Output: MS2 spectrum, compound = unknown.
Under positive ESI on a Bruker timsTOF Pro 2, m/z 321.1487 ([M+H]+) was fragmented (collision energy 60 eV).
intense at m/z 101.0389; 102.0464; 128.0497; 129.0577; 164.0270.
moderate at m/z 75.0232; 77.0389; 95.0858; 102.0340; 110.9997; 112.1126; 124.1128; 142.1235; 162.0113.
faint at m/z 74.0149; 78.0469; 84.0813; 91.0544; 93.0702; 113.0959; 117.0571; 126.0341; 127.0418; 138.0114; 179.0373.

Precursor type [M+H]+; M(neutral) = 321.1487 - 1.0073 = 320.1414 Da.
Taking C16H21ClN4O from the 44 candidates at 10 ppm (+3.2 ppm error, RDBE 8).
Breaking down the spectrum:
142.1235 C8H16NO+, loss of C8H6ClN3
124.1128 C8H14N+, loss of C8H8ClN3O
112.1126 C7H14N+, loss of C9H8ClN3O
110.9997 C6H4Cl+, loss of C10H18N4O
95.0858 C7H11+, loss of C9H11ClN4O
77.0389 C6H5+, loss of C10H17ClN4O; phenyl
75.0232 C6H3+, loss of C10H19ClN4O
Here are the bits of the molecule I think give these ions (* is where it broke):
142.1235 *CN1CCCC1(CC)CO
124.1128 *CN1CCCC1(C*)CC
110.9997 *c1ccc(Cl)cc1
77.0389 *c1ccc(*)cc1
Candidate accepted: CCC1(CO)CCCN1Cc1cn(-c2ccc(Cl)cc2)nn1, C16H21ClN4O.
